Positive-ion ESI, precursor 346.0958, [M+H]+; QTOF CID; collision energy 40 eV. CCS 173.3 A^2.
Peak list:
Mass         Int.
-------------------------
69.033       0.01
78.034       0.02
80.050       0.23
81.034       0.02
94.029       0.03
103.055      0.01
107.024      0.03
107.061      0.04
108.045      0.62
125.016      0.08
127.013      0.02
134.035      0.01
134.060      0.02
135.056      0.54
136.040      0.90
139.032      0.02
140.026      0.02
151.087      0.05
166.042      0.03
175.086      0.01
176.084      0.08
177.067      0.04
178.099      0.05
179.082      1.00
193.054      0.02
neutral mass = 345.0880
precursor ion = C17H17ClN3O3+
formula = C17H16ClN3O3
smiles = O=C1NCCN(C(=O)c2ncoc2C2CC2)C1c1ccccc1Cl
